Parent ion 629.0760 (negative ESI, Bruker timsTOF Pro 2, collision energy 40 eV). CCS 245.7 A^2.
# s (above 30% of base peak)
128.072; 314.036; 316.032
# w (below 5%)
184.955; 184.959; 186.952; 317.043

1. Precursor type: [2M-H]-
2. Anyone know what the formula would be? C14H15Cl2NO3
3. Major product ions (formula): 314.036 C14H14Cl2NO3-; 128.072 C6H10NO2-
4. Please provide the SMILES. O=C(Cc1ccc(Cl)c(Cl)c1)NC1(C(=O)O)CCCC1
